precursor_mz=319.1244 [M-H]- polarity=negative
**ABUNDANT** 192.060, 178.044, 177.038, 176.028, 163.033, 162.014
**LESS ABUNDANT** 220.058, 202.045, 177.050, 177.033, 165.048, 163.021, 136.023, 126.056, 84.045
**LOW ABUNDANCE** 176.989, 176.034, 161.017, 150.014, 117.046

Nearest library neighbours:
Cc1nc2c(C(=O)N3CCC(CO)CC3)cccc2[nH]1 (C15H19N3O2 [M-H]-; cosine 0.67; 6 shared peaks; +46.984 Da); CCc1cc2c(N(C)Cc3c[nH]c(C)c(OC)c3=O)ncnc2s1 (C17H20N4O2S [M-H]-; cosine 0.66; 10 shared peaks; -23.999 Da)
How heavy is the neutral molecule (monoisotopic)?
320.1307
Formula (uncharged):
C15H20N4O2S
Peak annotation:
192.060 C9H10N3S-; 178.044 C8H8N3S-; 176.028 C8H6N3S-; 163.033 C8H7N2S-; 162.014 C7H4N3S-
Does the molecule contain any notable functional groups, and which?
lactam; alcohol; thiophene; pyrimidine
Which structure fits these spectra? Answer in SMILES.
c1c(CC)sc2ncnc(NCC(O)CN3CCCC3=O)c12
Instrument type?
Bruker timsTOF Pro 2
CE:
40 eV
Collision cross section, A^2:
179.5
